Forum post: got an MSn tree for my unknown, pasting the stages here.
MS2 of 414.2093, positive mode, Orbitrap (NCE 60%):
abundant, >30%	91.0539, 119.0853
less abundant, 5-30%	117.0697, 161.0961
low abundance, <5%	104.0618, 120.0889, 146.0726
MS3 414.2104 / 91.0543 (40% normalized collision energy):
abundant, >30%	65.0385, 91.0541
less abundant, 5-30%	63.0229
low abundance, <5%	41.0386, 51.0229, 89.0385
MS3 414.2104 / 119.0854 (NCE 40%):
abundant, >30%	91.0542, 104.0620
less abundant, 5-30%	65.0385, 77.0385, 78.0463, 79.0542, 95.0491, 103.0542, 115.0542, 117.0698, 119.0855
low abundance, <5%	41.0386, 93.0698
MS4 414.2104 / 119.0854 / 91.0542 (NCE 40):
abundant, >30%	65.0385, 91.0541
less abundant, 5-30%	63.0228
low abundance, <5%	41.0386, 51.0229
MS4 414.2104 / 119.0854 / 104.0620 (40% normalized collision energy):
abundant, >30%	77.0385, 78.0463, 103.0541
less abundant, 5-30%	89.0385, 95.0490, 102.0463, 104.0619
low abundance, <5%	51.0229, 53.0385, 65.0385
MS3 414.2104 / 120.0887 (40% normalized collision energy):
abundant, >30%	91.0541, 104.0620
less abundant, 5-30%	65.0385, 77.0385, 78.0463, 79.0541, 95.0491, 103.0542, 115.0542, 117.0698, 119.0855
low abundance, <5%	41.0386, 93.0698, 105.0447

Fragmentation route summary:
C24H32NO3S+, minus C17H25NO3S gives C7H7+
C24H32NO3S+, minus C15H21NO3S gives C9H11+, minus C2H4 gives C7H7+
C24H32NO3S+, minus C15H21NO3S gives C9H11+, minus CH3 gives C8H8+
adduct	[M+H]+
formula	C24H31NO3S
smiles	CCc1ccc(CN(C(=O)c2ccc(C(C)(C)C)cc2)C2CCS(=O)(=O)C2)cc1
